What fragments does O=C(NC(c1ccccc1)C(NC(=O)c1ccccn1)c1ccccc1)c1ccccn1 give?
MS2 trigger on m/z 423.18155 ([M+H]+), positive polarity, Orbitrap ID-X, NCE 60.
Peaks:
major, > 30 %	96.04401 167.08546 179.08556 [C14H11+] 283.12384 [C20H15N2+]
moderate, 5–30 %	78.03343 [C5H4N+] 124.03902 165.06952 178.07779 [C14H10+] 180.08122
